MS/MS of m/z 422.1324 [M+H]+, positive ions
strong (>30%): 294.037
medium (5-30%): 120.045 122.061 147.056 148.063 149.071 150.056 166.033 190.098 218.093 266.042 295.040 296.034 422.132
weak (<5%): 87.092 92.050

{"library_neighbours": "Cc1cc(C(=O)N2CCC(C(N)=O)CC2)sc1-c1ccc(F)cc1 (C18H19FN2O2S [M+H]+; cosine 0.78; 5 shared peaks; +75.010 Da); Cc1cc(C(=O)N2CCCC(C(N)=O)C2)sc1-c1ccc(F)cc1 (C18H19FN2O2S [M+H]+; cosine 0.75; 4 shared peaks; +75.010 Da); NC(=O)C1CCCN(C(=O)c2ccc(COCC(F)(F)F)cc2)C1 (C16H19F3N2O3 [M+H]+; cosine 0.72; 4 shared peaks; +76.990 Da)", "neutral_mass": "421.1242", "formula": "C18H23N5O3S2", "fragments": "294.037 C12H12N3O2S2+, 266.042 C11H12N3OS2+, 147.056 C8H7N2O+, 122.061 C7H8NO+, 120.045 C7H6NO+", "smiles": "COc1ccccc1Nc1nnc(SC(C)C(=O)N2CCN(C(C)=O)CC2)s1", "instrument": "Bruker timsTOF Pro 2", "collision_energy": "20/40/60 eV combined", "ccs": "193.4"}
